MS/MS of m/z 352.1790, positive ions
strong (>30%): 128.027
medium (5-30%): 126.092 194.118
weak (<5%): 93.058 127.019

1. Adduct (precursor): [M+H]+
2. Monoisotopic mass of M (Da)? 351.1714
3. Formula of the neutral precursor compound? C18H26ClN3O2
4. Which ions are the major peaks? 194.118 C11H16NO2+; 128.027 C6H7ClN+; 126.092 C7H12NO+
5. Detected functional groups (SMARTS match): amide; aryl chloride
6. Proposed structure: CN(Cc1cc(Cl)cn1C)C(=O)C1CCC(NC(=O)C2CC2)CC1
7. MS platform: Bruker timsTOF Pro 2
8. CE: 20/40/60 eV combined
9. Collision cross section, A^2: 187.1
